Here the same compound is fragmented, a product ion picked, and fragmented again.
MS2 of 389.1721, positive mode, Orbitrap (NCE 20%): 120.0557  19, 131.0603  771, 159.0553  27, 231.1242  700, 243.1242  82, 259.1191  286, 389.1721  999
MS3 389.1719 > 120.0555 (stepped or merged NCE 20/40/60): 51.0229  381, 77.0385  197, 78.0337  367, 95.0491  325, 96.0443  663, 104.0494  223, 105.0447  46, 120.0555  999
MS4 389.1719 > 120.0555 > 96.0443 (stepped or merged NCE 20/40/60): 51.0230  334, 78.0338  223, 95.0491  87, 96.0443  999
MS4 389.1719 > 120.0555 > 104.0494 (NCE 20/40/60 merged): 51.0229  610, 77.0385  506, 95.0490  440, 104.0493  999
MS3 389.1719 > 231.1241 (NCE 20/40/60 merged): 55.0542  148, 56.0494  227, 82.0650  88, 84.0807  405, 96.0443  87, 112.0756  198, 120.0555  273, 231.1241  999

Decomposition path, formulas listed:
C21H21N6O2+ -(C15H15N3O2)-> C6H6N3+
C21H21N6O2+ -(C9H6N2O)-> C12H15N4O+
{"adduct": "[M+H]+", "formula": "C21H20N6O2", "smiles": "O=C(Cn1ncc2ccccc21)N1CCC(c2nc(-c3ccccn3)no2)CC1"}
